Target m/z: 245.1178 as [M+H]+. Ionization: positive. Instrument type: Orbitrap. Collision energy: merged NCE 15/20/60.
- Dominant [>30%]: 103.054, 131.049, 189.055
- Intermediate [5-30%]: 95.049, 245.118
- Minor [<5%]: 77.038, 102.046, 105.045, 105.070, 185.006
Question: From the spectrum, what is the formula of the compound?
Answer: C15H16O3
Question: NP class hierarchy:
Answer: Shikimates and Phenylpropanoids > Coumarins
Question: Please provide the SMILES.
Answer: COc1ccc2ccc(=O)oc2c1CC=C(C)C
Question: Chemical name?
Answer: Osthole
